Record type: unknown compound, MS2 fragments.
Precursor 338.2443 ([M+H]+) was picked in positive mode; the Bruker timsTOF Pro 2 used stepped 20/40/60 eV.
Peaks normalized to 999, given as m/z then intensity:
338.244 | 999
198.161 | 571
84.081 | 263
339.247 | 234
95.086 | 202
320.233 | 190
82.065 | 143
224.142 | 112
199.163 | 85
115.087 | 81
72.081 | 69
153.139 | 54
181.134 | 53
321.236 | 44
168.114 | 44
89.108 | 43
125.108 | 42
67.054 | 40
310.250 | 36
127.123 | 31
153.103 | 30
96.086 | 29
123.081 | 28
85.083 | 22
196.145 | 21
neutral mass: 337.2365
neutral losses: H2O (water) to 320.233
diagnostic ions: 84.081 = tetrahydropyridinium (piperidine type)
formula: C18H31N3O3
rdbe: 5
groups: amide; lactam; alcohol; tertiary amine; piperidine; piperazine
smiles: CN1CCN(C2CCN(C(=O)C(O)C3CCCCC3)CC2)C(=O)C1
